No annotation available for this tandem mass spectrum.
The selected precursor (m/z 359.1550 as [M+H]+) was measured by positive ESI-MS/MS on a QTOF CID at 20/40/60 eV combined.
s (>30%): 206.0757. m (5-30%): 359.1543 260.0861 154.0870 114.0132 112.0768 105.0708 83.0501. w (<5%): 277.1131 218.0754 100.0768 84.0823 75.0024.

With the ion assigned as [M+H]+, the free molecule has mass 359.1550 - 1.0073 = 358.1477.
With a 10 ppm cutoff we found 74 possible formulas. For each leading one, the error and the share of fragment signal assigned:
C15H23FN4O3S +0.7 ppm, 100%
C16H27N2O3PS -0.8 ppm, 100%
C18H22N4O2S +3.8 ppm, 100%
Tie-break: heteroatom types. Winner C18H22N4O2S (+3.8 ppm, RDBE 10); runner-up C15H23FN4O3S needs more element kinds.
Fragment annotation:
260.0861 C13H14N3OS+, loss of C5H9NO
206.0757 C10H12N3S+, loss of C8H11NO2
154.0870 C8H12NO2+, loss of C10H11N3S
112.0768 C6H10NO+, loss of C12H13N3OS
105.0708 C8H9+, loss of C10H14N4O2S
Candidate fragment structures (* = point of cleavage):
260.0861 *CCC(=O)Nc1nnc(Cc2ccc(C)cc2)s1
206.0757 *Nc1nnc(Cc2ccc(C)cc2)s1
154.0870 *C(=O)CCNC(=O)C1CCC1
112.0768 *CNC(=O)C1CCC1
The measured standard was 3-(cyclobutylformamido)-N-{5-[(4-methylphenyl)methyl]-1,3,4-thiadiazol-2-yl}propanamide (C18H22N4O2S), SMILES Cc1ccc(Cc2nnc(NC(=O)CCNC(=O)C3CCC3)s2)cc1.
Caveat: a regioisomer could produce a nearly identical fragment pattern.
